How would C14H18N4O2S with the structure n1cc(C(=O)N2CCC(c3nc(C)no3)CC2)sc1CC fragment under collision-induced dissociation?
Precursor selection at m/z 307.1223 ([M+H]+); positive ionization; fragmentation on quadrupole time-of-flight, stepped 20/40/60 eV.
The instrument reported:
m/z: 82.065 | int: 2 | ann: C5H8N+; m/z: 83.024 | int: 19 | ann: C3H3N2O+; m/z: 112.022 | int: 72 | ann: C5H6NS+; m/z: 114.018 | int: 4;
m/z: 140.017 | int: 100 | ann: C6H6NOS+; m/z: 169.044 | int: 3 | ann: C7H9N2OS+; m/z: 194.093 | int: 5 | ann: C9H12N3O2+; m/z: 223.091 | int: 3 | ann: C11H15N2OS+;
m/z: 307.123 | int: 79 | ann: C14H19N4O2S+
